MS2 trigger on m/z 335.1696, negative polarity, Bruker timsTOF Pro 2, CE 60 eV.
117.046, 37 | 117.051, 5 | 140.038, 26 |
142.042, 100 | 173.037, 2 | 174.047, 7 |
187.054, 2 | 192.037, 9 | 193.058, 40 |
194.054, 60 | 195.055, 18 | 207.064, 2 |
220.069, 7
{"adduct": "[M-H]-", "candidate_formulas": "C19H26ClFN2 (+0.1 ppm), C17H22F2N4O (+2.1 ppm), C15H27F2N2O2P (-2.8 ppm), C11H24F4N4O3 (-4.7 ppm); 31 CHNOPSFCl formulas within 10 ppm", "formula": "C17H22F2N4O", "fragments": "194.054 C9H6F2N3-, 193.058 C10H7F2N2-, 140.038 C9H4N2-", "smiles": "CC1(C)CN(CCNc2nc(C(F)F)nc3ccccc23)CCO1"}
